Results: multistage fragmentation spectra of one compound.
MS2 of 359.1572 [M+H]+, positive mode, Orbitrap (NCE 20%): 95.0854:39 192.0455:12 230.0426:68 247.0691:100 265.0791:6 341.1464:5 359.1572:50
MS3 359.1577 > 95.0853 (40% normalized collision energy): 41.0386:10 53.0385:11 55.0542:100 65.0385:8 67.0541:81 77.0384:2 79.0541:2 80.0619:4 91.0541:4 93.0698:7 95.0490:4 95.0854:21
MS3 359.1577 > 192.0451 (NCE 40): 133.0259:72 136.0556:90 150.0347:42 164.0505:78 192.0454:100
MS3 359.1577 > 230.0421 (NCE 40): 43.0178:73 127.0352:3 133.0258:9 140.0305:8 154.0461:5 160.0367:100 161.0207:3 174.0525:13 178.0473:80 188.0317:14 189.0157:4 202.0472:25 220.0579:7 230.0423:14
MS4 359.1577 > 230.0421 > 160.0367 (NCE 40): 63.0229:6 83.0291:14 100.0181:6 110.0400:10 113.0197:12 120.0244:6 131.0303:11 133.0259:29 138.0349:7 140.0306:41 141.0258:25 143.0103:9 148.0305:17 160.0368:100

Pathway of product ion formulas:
C17H22F3N2O3+ -(C10H11F3N2O3)-> C7H11+
C17H22F3N2O3+ -(C7H15F2NO)-> C10H7FNO2+
C17H22F3N2O3+ -(C7H15NO)-> C10H7F3NO2+ -(C3H2O2)-> C7H5F3N+
{"formula": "C17H21F3N2O3", "smiles": "CC(=O)Nc1cc(C(=O)NC2CCC(CO)CC2)cc(C(F)(F)F)c1"}
